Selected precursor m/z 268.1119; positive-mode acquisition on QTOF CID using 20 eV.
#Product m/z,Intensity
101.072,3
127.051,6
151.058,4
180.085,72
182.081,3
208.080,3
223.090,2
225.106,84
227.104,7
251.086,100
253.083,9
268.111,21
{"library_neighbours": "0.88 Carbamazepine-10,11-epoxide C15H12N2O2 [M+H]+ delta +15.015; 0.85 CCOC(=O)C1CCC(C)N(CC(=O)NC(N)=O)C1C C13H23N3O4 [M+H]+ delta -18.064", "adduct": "[M+H]+", "formula": "C12H17N3O2S", "precursor_ion": "C12H18N3O2S+", "smiles": "C(C(=O)NC(N)=O)N1CC(c2ccsc2)CC1C"}
